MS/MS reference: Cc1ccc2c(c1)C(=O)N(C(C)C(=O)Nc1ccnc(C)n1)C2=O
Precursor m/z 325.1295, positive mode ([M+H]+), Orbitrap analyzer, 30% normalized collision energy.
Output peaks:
109.0757 9
110.0710 100 C5H8N3+
111.0551 4
188.0706 47 C11H10NO2+
